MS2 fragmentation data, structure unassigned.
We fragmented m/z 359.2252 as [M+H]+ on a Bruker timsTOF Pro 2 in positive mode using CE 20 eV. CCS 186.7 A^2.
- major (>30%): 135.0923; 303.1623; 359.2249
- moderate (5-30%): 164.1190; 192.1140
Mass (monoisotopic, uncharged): 358.2169
What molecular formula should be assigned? C20H27FN4O
Substructures: amide; tertiary amine; benzene ring; pyrazole; aryl fluoride
Any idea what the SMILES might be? CC(C)(C)N(CC(=O)Nc1ccc(F)cc1)Cc1cc2n(n1)CCCC2
Name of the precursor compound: 2-[tert-butyl({4H,5H,6H,7H-pyrazolo[1,5-a]pyridin-2-yl}methyl)amino]-N-(4-fluorophenyl)acetamide
